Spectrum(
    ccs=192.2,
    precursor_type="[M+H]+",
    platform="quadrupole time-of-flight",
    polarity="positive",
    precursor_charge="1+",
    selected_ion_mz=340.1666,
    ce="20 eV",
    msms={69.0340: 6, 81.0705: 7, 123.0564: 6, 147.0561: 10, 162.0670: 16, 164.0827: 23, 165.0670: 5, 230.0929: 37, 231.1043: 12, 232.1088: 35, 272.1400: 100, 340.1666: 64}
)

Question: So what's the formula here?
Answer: C19H21N3O3
Question: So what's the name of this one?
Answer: N-{4-[(5-cyclopropyl-1,2,4-oxadiazol-3-yl)methoxy]phenyl}cyclohex-3-ene-1-carboxamide
Question: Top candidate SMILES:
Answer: O=C(Nc1ccc(OCc2noc(C3CC3)n2)cc1)C1CC=CCC1
